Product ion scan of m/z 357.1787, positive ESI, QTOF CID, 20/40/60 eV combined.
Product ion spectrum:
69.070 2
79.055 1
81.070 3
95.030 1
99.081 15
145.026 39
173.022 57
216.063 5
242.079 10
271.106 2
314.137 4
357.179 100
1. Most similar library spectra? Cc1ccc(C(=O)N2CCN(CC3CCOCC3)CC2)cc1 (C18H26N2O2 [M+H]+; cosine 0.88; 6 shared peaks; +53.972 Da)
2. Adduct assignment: [M+H]+
3. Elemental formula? C18H23F3N2O2
4. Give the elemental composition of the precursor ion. C18H24F3N2O2+
5. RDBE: 7
6. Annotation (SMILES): FC(F)(F)c1ccc(C(=O)N2CCN(CC3CCOCC3)CC2)cc1
